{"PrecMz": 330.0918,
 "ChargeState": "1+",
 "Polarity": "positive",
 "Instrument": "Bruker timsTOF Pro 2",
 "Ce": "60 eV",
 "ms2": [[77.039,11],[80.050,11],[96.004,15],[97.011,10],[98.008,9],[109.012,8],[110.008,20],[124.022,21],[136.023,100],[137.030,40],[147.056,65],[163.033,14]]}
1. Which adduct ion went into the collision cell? [M+H]+
2. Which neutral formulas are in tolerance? C16H15N3O3S (+3.4 ppm), C11H22Cl2N3O2P (+5.6 ppm), C9H17F5NO4P (+9.1 ppm); 71 CHNOPSFCl formulas within 10 ppm
3. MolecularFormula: C16H15N3O3S
4. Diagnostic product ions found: 77.039 = phenyl
5. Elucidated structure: COc1ccc(-c2noc(-c3cnc(C4CCCO4)s3)n2)cc1
6. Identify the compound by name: 3-(4-methoxyphenyl)-5-[2-(oxolan-2-yl)-1,3-thiazol-5-yl]-1,2,4-oxadiazole
